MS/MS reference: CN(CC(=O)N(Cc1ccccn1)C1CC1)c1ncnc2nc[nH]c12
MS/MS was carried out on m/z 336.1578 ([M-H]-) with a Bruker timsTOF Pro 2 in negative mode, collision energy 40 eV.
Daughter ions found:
#1 117.021 = 14.6
#2 118.028 = 25.5
#3 133.042 = 6.4
#4 145.037 = 12.8
#5 145.041 = 17.0
#6 160.062 = 100.0
#7 173.035 = 21.8
#8 188.056 = 9.8
CCS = 176.8
